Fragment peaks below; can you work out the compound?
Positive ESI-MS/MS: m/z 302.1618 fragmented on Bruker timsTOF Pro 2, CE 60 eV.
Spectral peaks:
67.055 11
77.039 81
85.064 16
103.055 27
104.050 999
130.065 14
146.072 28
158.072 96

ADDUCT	[M+H]+
FORMULA	C15H19N5O2
SMILES	O=C(NCc1nc(-c2ccccc2)n[nH]1)NCC1CCCO1
